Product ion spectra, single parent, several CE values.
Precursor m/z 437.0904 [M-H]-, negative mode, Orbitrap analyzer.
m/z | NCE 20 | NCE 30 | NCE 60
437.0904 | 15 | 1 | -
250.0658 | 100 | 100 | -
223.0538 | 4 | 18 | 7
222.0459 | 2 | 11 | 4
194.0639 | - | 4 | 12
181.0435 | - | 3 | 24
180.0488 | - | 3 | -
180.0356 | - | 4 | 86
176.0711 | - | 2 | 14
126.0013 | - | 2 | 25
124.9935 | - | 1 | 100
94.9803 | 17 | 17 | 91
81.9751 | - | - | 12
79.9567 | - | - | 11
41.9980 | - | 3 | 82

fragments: 250.0658 C11H12N3O2S-; 81.9751 C3NS-; 79.9567 O3S-; 41.9980 CNO-
formula: C19H17F3N4O3S
smiles: O=C(Cn1ncc2c(c1=O)N(CC1CC1)C(=O)CS2)Nc1ccccc1C(F)(F)F
